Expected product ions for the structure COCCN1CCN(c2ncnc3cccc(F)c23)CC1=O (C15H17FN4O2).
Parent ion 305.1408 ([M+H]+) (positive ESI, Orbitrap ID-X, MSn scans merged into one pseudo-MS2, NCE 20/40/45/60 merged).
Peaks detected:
42.034 <5.4%>; 44.049 <8.8%>; 59.049 <7.5%>; 70.065 <30.7%>; 100.018 <6.6%>; 102.091 <31.4%>; 113.040 <5.7%>; 122.040 <5.2%>
147.035 <13.4%>; 149.051 <47.8%>; 156.055 <8.0%>; 176.062 <80.6%>; 190.077 <70.8%>; 204.057 <6.9%>; 204.093 <7.0%>; 305.141 <100.0%>
